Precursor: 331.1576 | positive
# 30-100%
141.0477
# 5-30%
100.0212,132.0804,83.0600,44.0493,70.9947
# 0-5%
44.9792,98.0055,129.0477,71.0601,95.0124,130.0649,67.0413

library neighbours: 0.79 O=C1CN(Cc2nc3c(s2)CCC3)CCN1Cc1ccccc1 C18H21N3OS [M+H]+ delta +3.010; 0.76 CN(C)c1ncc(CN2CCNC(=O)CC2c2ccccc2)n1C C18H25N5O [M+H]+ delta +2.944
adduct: [M+H]+
neutral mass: 330.1514
formula: C17H22N4OS
smiles: CNC(=O)C1Cc2ccccc2CN1Cc1cnc(N(C)C)s1
instrument: Orbitrap ID-X
collision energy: 60% (normalized)
